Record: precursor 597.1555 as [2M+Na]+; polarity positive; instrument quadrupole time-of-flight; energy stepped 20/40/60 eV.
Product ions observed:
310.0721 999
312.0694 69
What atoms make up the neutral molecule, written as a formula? C12H17NO5S
For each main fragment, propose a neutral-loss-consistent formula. 310.0721 C12H17NNaO5S+
